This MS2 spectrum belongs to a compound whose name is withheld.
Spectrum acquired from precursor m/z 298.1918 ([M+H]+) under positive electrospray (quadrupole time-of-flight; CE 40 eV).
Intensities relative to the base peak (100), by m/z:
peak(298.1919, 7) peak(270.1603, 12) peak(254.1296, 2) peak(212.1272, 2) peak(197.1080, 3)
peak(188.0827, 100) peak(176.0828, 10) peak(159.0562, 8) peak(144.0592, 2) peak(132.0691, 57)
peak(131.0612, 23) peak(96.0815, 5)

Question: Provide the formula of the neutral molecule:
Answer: C18H23N3O
Question: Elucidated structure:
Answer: CC(C)C1N(C(=O)c2cccc3ncn(C)c23)CC12CCC2
